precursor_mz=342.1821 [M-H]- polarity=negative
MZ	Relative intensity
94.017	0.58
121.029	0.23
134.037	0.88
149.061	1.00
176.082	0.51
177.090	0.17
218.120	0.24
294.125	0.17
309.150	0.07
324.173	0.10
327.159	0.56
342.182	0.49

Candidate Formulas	C19H25N3O3 (-0.6 ppm), C12H31ClN5O2P (-3.0 ppm), C16H32ClF2NS (-5.3 ppm); 39 CHNOPSFCl formulas within 10 ppm
Formula	C19H25N3O3
Smiles	COc1ccc(CCC2CCCCN2C(=O)c2cnc[nH]2)cc1OC
Name	2-[2-(3,4-dimethoxyphenyl)ethyl]-1-(1H-imidazole-5-carbonyl)piperidine
Instrument	Bruker timsTOF Pro 2
Collision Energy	40 eV
Ccs	183.9
